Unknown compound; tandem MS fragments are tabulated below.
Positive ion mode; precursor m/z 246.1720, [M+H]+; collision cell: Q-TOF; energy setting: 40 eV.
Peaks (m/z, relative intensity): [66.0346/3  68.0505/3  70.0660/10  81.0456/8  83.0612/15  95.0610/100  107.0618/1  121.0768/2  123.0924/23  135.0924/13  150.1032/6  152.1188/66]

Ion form [M+H]+; neutral M computed as 246.1720 - 1.0073 = 245.1647.
Candidates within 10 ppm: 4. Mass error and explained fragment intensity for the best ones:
C10H20FN5O -1.9 ppm, 92%
C13H19N5 +2.8 ppm, 99%
C12H24ClN3 -4.7 ppm, 11%
Chosen: C13H19N5. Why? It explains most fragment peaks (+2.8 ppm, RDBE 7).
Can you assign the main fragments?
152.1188 C8H14N3+, loss of C5H6N2
135.0924 C8H11N2+, loss of C5H9N3
123.0924 C7H11N2+, loss of C6H9N3
95.0610 C5H7N2+, loss of C8H13N3
83.0612 C4H7N2+, loss of C9H13N3
81.0456 C4H5N2+, loss of C9H15N3
70.0660 C4H8N+, loss of C9H12N4
These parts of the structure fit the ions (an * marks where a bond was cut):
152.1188 *N1CCCC(c2ccn[nH]2)C1
135.0924 *CCCC(C*)c1ccn[nH]1
95.0610 *Cc1c[nH]nc1C
83.0612 *c1c[nH]nc1C
Spectrum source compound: Cc1n[nH]cc1CN1CCCC(c2ccn[nH]2)C1, C13H19N5.
